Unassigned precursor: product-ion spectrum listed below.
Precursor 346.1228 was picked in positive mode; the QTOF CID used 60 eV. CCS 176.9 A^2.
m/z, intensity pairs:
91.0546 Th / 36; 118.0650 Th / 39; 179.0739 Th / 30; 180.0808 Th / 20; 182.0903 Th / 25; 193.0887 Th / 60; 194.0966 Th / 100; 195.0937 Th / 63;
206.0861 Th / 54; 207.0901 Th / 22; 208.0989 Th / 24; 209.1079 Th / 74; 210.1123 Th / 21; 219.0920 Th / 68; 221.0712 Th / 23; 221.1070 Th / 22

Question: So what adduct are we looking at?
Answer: [M+H]+
Question: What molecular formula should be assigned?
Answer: C17H19N3O3S
Question: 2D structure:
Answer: CS(=O)(=O)NCC(=O)Nc1ccccc1N1CCc2ccccc21
